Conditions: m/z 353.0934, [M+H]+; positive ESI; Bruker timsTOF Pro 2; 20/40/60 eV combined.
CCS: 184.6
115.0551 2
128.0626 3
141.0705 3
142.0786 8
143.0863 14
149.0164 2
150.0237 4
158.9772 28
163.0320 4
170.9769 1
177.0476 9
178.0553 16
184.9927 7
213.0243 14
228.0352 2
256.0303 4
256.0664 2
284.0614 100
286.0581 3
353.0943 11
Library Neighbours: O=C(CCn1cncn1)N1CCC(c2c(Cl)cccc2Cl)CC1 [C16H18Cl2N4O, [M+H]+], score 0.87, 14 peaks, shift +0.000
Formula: C16H18Cl2N4O
Fragments: 284.0614 C14H16Cl2NO+, 213.0243 C11H11Cl2+, 178.0553 C11H11Cl+, 158.9772 C7H5Cl2+, 143.0863 C11H11+
Smiles: O=C(CCn1ccnn1)N1CCC(c2c(Cl)cccc2Cl)CC1
